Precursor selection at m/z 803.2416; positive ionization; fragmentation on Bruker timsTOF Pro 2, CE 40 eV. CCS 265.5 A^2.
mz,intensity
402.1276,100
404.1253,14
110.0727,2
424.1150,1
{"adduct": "[2M+H]+", "formula": "C15H23N5O4S2", "groups": "sulfonamide; benzene ring", "smiles": "CCN(CC)S(=O)(=O)c1ccc(S(=O)(=O)NC(C)c2nncn2C)cc1"}
